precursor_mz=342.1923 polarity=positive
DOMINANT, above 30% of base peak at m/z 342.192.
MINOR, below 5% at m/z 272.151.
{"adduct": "[M+H]+", "candidate_formulas": "C18H23N5O2 (-0.4 ppm), C18H31NOS2 (+0.9 ppm), C13H23F4N5O (+3.4 ppm), C17H27NO6 (+3.5 ppm), C15H29F2NO3S (+4.1 ppm); 15 CHNOPSFCl formulas within 5 ppm", "formula": "C18H23N5O2", "groups": "amide, pyridine, imidazole", "smiles": "CC(C)C(=O)N1CCCN(C(=O)c2ccnc(-n3ccnc3)c2)CC1", "instrument": "Orbitrap ID-X", "collision_energy": "NCE 20%"}
